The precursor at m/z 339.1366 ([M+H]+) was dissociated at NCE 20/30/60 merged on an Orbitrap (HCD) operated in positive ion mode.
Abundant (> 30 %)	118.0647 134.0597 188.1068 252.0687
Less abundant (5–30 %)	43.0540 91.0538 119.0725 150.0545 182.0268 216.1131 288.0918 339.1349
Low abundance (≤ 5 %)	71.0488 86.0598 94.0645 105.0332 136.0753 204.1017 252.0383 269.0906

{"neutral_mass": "338.1300", "precursor_ion": "C16H23N2O4S+", "fragments": "252.0687 C12H14NO3S+; 188.1068 C12H14NO+; 118.0647 C8H8N+", "neutral_losses": "C4H9NO (morpholine) to 252.0687", "diagnostic_ions": "91.0538 = benzyl/tropylium", "formula": "C16H22N2O4S", "rdbe": "7", "groups": "amide, sulfonamide, benzene ring, morpholine", "smiles": "CC(C)C(=O)N1CCc2cc(S(=O)(=O)N3CCOCC3)ccc21"}
